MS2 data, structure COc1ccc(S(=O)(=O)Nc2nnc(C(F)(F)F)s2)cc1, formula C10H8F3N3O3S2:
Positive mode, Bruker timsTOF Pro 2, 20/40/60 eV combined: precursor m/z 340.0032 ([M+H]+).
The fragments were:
strong (>30%): 77.039 92.026 107.050 123.045 171.011
medium (5-30%): 135.057
weak (<5%): 79.054 95.049
